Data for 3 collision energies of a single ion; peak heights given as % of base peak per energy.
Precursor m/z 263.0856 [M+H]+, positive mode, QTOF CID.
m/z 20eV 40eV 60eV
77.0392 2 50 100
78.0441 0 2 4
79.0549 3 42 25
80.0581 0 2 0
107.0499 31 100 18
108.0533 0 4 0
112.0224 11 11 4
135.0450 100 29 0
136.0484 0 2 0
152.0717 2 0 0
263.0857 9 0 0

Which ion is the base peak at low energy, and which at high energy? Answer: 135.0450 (C8H7O2+) and 77.0392 (C6H5+), respectively.
Fragments	135.0450 C8H7O2+, 112.0224 C5H6NS+, 107.0499 C7H7O+, 79.0549 C6H7+, 77.0392 C6H5+
Formula	C13H14N2O2S
Smiles	CC(NC(=O)c1ccoc1C1CC1)c1nccs1
